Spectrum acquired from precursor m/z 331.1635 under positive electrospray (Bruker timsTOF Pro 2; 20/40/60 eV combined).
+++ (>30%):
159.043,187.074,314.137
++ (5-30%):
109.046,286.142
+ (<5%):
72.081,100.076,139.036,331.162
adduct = [M+H]+
formula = C16H21F3N2O2
smiles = CC(C)(CNC(=O)C(C)(C)c1cccc(C(F)(F)F)c1)C(N)=O
